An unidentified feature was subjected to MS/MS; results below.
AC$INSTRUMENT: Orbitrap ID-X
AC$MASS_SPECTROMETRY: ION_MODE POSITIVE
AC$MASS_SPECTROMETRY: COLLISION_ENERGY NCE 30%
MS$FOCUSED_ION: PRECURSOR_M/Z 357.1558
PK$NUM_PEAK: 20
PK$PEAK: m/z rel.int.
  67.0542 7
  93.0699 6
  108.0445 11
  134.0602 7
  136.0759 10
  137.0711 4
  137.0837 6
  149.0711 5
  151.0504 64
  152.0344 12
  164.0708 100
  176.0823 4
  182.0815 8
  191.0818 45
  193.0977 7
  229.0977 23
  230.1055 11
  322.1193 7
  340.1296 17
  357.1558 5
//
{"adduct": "[M+H]+", "fragments": "340.1296 C18H18N3O4+, 230.1055 C13H14N2O2+, 229.0977 C13H13N2O2+, 191.0818 C10H11N2O2+, 164.0708 C9H10NO2+, 151.0504 C7H7N2O2+, 136.0759 C8H10NO+, 108.0445 C6H6NO+", "formula": "C18H20N4O4", "smiles": "CC(C)c1cc(C(=O)N2CC3CC2C3c2ocnc2C(N)=O)cc(=O)[nH]1"}
